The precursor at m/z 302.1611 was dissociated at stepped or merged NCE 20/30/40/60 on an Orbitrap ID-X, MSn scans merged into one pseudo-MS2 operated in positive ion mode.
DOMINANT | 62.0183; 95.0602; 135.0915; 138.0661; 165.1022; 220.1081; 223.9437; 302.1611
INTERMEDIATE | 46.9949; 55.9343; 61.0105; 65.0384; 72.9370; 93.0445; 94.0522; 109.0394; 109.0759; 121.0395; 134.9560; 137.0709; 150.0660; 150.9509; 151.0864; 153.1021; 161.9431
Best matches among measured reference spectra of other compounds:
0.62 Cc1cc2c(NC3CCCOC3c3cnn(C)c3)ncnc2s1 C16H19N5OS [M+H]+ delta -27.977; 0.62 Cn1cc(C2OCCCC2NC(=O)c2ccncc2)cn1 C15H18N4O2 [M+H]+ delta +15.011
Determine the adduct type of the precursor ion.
[M+H]+
Possible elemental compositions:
C15H19N5O2 (-0.2 ppm), C14H23NO6 (+4.3 ppm), C12H25F2NO3S (+5.0 ppm); 12 CHNOPSFCl formulas within 5 ppm
Molecular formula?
C15H19N5O2
Ion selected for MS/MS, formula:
C15H20N5O2+
From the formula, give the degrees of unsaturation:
9
Detected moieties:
amide, pyrazole
SMILES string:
Cc1nnccc1C(=O)NCC1(c2cnn(C)c2)CCCO1
